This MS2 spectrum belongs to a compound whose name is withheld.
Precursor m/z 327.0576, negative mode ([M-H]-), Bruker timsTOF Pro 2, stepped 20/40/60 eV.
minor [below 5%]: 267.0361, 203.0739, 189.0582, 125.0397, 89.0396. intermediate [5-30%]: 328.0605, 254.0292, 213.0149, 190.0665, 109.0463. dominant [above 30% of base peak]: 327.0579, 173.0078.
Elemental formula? C12H13FN4O4S
Annotated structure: COC(=O)Cn1cnc(NS(=O)(=O)c2cc(C)cc(F)c2)n1
